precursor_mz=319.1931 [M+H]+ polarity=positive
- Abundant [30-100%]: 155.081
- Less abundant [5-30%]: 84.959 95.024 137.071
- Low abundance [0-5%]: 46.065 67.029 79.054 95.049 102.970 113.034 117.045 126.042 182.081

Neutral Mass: 318.1856
Candidate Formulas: C9H25ClF2N8 (-0.2 ppm), C17H23FN4O (+0.7 ppm), C16H30O4S (-2.1 ppm), C20H22N4 (+4.3 ppm); 10 CHNOPSFCl formulas within 5 ppm
Formula: C17H23FN4O
Fragments: 137.071 C7H9N2O+; 95.024 C4H3N2O+
Smiles: CCCc1cc(C(=O)NCC(c2cccc(F)c2)N(C)C)n[nH]1
Instrument: Orbitrap ID-X
Collision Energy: NCE 60
